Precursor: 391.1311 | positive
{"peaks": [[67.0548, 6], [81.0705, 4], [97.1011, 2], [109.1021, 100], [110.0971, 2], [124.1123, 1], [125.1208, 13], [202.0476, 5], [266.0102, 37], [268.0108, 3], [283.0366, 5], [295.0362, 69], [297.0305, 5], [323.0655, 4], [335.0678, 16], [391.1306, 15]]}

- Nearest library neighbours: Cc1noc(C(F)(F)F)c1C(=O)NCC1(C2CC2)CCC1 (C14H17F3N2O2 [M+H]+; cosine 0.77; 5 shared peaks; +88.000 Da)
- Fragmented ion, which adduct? [M+H-H2O]+
- Mass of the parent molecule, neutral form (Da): 408.1331
- Which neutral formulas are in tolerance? C17H22Cl2N8 (-0.1 ppm), C11H23ClF2N6O6 (+2.0 ppm), C17H23F3N2O4S (+3.2 ppm); 187 CHNOPSFCl formulas within 10 ppm
- Candidate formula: C17H23F3N2O4S
- Which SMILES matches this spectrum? O=C(NCC(F)(F)F)c1ccc(S(=O)(=O)NCC2(C(O)C(C)C)CC2)cc1
- Instrument: Bruker timsTOF Pro 2
- CE: 20 eV
- CCS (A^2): 189.0
